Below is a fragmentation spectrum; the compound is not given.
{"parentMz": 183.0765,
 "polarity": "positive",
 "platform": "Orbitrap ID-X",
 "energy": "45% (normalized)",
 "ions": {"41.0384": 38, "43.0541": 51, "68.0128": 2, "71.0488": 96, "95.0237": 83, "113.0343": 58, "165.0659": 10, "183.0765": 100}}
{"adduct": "[M+H]+", "formula": "C8H10N2O3", "smiles": "O=C(O)c1cn(C2CCOC2)cn1"}
